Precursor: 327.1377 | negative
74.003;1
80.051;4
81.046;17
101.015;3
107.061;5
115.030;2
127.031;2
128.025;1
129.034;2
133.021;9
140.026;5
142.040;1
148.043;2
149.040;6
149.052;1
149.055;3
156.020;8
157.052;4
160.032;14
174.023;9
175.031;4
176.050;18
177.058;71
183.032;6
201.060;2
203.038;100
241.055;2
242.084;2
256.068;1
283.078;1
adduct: [M-H]-
neutral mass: 328.1448
formula: C16H17FN6O
fragments: 203.038 C9H4FN4O-, 183.032 C9H3N4O-, 177.058 C8H6FN4-, 160.032 C8H3FN3-, 157.052 C8H5N4-, 140.026 C8H2N3-, 107.061 C6H7N2-, 81.046 C4H5N2-
groups: amide; benzene ring; pyrazole; aryl fluoride
smiles: Cc1cc(C(=O)Nc2ccc(F)c(-c3nc[nH]n3)c2)nn1C(C)C
instrument: Bruker timsTOF Pro 2
collision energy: 60 eV
ccs: 187.7
